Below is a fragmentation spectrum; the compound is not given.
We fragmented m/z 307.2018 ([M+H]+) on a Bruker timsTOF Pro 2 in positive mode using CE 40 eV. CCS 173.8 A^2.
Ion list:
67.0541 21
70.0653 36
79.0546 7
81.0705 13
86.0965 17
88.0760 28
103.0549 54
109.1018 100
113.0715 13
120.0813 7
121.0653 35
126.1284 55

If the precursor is [M+H]+, then M = 307.2018 - 1.0073 = 306.1945 Da.
Taking C17H26N2O3 from the 14 candidates at 10 ppm (+0.6 ppm error, RDBE 6).
Fragment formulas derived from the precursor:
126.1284 C8H16N+, loss of C9H11NO3
121.0653 C8H9O+, loss of C9H18N2O2
113.0715 C5H9N2O+, loss of C12H18O2
109.1018 C8H13+, loss of C9H14N2O3
103.0549 C8H7+, loss of C9H20N2O3
88.0760 C4H10NO+, loss of C13H17NO2
86.0965 C5H12N+, loss of C12H15NO3
70.0653 C4H8N+, loss of C13H19NO3
67.0541 C5H7+, loss of C12H20N2O3
Candidate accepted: CC1(C)CC(NC(=O)NC(CO)c2ccccc2)C(C)(C)O1, C17H26N2O3.
Other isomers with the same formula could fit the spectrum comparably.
